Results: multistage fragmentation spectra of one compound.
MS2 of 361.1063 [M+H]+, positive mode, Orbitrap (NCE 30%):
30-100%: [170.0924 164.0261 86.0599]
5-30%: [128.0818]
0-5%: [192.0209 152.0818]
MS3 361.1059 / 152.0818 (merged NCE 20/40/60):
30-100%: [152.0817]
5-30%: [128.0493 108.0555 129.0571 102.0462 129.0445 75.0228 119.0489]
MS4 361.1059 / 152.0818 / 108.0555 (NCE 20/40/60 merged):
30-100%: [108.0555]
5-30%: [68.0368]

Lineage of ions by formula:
C17H18ClN4O3+, minus C10H8ClNO2 gives C7H10N3O+, minus C2H4O gives C5H6N3+
- What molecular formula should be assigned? C17H17ClN4O3
- SMILES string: Cc1nc(C2CN(C(=O)Cc3c[nH]c4ccc(Cl)cc34)CCO2)no1
